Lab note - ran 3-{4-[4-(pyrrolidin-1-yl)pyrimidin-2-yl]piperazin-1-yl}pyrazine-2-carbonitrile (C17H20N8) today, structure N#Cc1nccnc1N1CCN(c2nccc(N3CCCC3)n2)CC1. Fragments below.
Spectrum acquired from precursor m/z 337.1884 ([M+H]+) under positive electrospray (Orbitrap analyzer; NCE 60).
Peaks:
93.045:36 97.039:25 120.055:54[C6H6N3+] 131.060:54[C8H7N2+] 147.066:410[C7H7N4+] 149.082:63[C7H9N4+] 150.102:23[C8H12N3+] 166.097:57 189.113:49[C10H13N4+] 191.129:999[C10H15N4+] 217.145:56[C12H17N4+] 337.188:31[C17H21N8+]
